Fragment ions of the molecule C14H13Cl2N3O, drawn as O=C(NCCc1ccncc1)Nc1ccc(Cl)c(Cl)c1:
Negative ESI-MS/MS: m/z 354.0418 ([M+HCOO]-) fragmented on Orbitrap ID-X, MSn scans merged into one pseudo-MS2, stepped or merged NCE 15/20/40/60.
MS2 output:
- 41.998 <67> [CNO-]
- 44.998 <2>
- 123.996 <5> [C6H3ClN-]
- 159.972 <100> [C6H4Cl2N-]
- 202.978 <32> [C7H5Cl2N2O-]
- 308.035 <75> [C14H12Cl2N3O-]
